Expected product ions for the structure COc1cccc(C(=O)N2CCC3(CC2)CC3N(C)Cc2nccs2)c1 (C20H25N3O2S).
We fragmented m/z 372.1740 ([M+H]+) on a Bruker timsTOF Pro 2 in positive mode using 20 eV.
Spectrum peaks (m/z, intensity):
mz:135.0447 int:0.33 (C8H7O2+);
mz:141.0492 int:0.04 (C6H9N2S+);
mz:232.0430 int:0.03;
mz:244.1337 int:0.45 (C15H18NO2+);
mz:287.1758 int:0.37 (C17H23N2O2+);
mz:372.1748 int:1.00 (C20H26N3O2S+)
